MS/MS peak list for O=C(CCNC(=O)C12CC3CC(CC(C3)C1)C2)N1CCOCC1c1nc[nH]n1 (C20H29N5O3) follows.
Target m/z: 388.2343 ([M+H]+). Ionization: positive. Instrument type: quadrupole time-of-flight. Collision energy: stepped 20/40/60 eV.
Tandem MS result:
79.0552[2]
86.0610[3]
93.0705[3]
107.0863[3]
135.1175[100]
155.0935[36]
163.1125[4]
209.1045[4]
234.1497[46]
388.2350[45]
Ion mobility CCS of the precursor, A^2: 193.3
